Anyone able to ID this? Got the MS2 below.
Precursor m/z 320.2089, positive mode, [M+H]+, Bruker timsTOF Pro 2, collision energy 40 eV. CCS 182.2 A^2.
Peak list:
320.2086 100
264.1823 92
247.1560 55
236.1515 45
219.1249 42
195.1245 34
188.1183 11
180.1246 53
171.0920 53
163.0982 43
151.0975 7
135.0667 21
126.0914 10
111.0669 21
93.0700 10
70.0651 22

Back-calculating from [M+H]+, 320.2089 - 1.0073 yields a neutral mass of 319.2016 Da.
Filtering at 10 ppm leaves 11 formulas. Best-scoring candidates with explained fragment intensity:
C16H25N5O2 +2.5 ppm, 100%
C14H30N3O3P -2.7 ppm, 82%
C15H30ClN3O2 -3.2 ppm, 80%
C11H26ClN9 +5.2 ppm, 64%
C15H29NO6 +6.7 ppm, 86%
Chosen: C16H25N5O2. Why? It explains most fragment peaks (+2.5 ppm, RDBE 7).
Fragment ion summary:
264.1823 C13H22N5O+, loss of C3H4O
247.1560 C13H19N4O+, loss of C3H7NO
236.1515 C11H18N5O+, loss of C5H8O
219.1249 C11H15N4O+, loss of C5H11NO
195.1245 C9H15N4O+, loss of C7H11NO
180.1246 C8H14N5+, loss of C8H12O2
163.0982 C8H11N4+, loss of C8H15NO2
Product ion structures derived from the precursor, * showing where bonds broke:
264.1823 *N1CCC(Nc2nccc(NC3CCCOC3)n2)C1
247.1560 *CCC(C*)Nc1nccc(NC2CCCOC2)n1
236.1515 *Nc1ccnc(NC2CCN(C(=O)CC)C2)n1
219.1249 *c1ccnc(NC2CCN(C(=O)CC)C2)n1
We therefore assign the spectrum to C1OCCCC1Nc1ccnc(NC2CCN(C(=O)CC)C2)n1, a compound of formula C16H25N5O2.
